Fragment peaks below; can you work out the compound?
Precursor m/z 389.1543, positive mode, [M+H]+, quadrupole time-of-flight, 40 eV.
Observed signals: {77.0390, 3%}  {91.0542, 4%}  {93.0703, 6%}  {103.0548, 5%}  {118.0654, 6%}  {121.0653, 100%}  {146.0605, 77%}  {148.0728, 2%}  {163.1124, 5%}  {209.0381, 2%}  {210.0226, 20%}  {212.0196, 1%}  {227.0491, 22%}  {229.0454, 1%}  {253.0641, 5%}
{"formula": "C20H24N2O4S", "smiles": "CC(C)Oc1ccc(C(C)NS(=O)(=O)c2ccc3c(c2)C(=O)NCC3)cc1"}
